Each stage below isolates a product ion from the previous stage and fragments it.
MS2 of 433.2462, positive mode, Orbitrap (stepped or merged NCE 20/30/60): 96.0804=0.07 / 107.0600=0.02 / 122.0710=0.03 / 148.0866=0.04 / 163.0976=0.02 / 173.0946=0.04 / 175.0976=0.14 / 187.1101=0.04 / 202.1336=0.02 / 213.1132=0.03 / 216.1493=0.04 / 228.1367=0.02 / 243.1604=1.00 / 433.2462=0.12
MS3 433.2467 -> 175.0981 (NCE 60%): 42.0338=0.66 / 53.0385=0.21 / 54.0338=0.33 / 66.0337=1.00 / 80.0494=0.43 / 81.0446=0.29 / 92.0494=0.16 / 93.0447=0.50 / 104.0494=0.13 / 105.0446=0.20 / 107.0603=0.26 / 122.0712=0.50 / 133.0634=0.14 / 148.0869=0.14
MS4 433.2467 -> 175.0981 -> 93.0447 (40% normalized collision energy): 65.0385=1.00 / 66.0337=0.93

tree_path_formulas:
C23H29N8O+ -(C14H18N4O)-> C9H11N4+ -(C4H6N2)-> C5H5N2+
- Adduct: [M+H]+
- Best-fit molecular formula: C23H28N8O
- SMILES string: Cc1cc(N2CCC(COc3cc(-n4nc(C)cc4C)ncn3)CC2)n2nc(C)cc2n1
